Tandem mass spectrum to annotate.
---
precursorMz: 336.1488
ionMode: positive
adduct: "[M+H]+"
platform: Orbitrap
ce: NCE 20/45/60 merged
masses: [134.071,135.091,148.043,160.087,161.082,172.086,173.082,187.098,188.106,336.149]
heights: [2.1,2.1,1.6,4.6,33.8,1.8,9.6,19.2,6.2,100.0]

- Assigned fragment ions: 187.098 C10H11N4+, 173.082 C9H9N4+, 161.082 C8H9N4+
- How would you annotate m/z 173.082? C9H9N4+
- What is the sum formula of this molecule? C15H21N5O2S
- Structure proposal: Cc1cc2ncnc(N3CC(CN(C)S(=O)(=O)C4CC4)C3)c2[nH]1
